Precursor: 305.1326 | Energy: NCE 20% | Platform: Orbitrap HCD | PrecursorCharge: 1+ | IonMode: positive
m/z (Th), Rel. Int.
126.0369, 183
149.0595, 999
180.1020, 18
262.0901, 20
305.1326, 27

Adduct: [M+H]+
Formula: C16H20N2O2S
Fragments: 149.0595 C9H9O2+, 126.0369 C6H8NS+
Smiles: Cc1nc(C)c(CN(C)Cc2ccc3c(c2)OCCO3)s1
